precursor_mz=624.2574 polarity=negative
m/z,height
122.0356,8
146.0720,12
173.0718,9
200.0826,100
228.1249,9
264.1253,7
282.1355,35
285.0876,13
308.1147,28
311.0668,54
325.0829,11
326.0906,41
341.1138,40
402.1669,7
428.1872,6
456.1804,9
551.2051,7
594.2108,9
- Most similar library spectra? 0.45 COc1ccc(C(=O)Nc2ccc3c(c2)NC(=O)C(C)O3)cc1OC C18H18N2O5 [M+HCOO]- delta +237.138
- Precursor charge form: [M-H]-
- Possible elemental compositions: C33H35N7O6 (-0.3 ppm), C23H49FN3O9PS2 (+2.4 ppm), C20H39F4N9O7S (+2.8 ppm), C20H45FN7O10PS (-3.8 ppm); 284 CHNOPSFCl formulas within 5 ppm
- Provide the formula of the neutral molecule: C33H35N7O6
- What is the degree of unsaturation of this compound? 20
- Title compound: CHMFL-BMX-078
- Structure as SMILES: C=CC(=O)Nc1cc(Nc2ncc(C(=O)Nc3cc(NC(=O)c4cc(OC)c(OC)c(OC)c4)ccc3C)c(NC)n2)ccc1C
- MS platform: Orbitrap ID-X
- Collision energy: NCE 45%
